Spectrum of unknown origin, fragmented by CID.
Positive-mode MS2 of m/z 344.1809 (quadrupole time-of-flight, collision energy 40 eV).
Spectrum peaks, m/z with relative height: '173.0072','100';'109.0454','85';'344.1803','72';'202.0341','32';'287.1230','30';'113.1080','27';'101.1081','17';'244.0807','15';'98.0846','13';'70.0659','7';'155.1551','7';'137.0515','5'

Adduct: [M+H]+
Neutral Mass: 343.1730
Precursor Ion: C16H27FN3O2S+
Fragments: 287.1230 C13H20FN2O2S+; 244.0807 C11H15FNO2S+; 202.0341 C8H9FNO2S+; 173.0072 C7H6FO2S+; 113.1080 C6H13N2+; 109.0454 C7H6F+; 101.1081 C5H13N2+; 98.0846 C5H10N2+
Diagnostic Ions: 109.0454 = fluorobenzyl
Formula: C16H26FN3O2S
Rdbe: 5
Groups: tertiary amine, sulfonamide, benzene ring, piperazine, aryl fluoride
Smiles: Cc1cc(F)cc(S(=O)(=O)NCC(C)CN2CCN(C)CC2)c1
